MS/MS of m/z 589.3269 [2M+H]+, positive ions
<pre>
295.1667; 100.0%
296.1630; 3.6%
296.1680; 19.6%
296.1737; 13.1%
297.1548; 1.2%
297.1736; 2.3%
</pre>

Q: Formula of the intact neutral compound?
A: C16H18N6
Q: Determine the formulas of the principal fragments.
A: 295.1667 C16H19N6+
Q: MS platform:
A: Bruker timsTOF Pro 2
Q: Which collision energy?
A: 20 eV
Q: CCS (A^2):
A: 226.5
